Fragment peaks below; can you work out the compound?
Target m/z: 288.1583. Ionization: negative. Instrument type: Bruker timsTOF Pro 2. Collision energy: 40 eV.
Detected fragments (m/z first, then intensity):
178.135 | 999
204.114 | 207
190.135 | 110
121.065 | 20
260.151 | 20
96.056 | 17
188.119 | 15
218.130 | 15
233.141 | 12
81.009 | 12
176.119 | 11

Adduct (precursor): [M-H]-. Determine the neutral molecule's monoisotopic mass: 289.1651. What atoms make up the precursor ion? C13H18N7O-. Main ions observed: 204.114 C11H14N3O-, 190.135 C11H16N3-, 178.135 C10H16N3-. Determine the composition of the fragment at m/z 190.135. C11H16N3-. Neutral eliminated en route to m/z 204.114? C2H4N4. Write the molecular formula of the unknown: C13H19N7O. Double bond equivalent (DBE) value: 8. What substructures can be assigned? amide, pyrazole. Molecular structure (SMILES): O=C(Cn1cnnn1)Nc1cc(C2CCCCCC2)[nH]n1.
